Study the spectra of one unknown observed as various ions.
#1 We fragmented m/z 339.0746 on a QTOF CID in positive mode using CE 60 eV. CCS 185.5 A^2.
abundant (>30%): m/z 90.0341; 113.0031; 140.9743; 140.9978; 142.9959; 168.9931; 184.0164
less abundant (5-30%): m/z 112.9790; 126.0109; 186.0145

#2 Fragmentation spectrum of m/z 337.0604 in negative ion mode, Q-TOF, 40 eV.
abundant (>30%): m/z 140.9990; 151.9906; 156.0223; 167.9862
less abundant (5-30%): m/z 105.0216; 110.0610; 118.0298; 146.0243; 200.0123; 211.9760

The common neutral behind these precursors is 338.0673 from 339.0746 as [M+H]+; 338.0677 from 337.0604 as [M-H]-.
1. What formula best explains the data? C15H15ClN2O5
2. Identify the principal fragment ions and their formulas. from the [M-H]- precursor, 211.9760 C8H3ClNO4-, 167.9862 C7H3ClNO2-, 156.0223 C7H7ClNO-, 151.9906 C7H3ClNO-, 118.0298 C7H4NO-
3. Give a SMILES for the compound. COc1cc(NC(=O)Cc2c(C)noc2C)c(Cl)cc1C(=O)O
4. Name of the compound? 5-chloro-4-[2-(3,5-dimethyl-1,2-oxazol-4-yl)acetamido]-2-methoxybenzoic acid
